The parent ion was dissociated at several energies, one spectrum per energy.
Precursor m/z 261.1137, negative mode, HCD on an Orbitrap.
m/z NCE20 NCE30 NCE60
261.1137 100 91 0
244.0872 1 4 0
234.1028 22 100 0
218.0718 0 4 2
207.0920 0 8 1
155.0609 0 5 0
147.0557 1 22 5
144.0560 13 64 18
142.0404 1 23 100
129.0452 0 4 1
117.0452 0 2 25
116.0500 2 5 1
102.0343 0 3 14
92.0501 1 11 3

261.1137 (C16H13N4-) dominates at low energy and 142.0404 (C8H4N3-) at high energy.
Precursor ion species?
[M-H]-
Main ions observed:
234.1028 C15H12N3-; 144.0560 C8H6N3-; 142.0404 C8H4N3-; 117.0452 C7H5N2-; 102.0343 C7H4N-; 92.0501 C6H6N-
Deduce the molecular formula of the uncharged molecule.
C16H14N4
Structure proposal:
c1cncc(C2CC2Nc2ncnc3ccccc23)c1
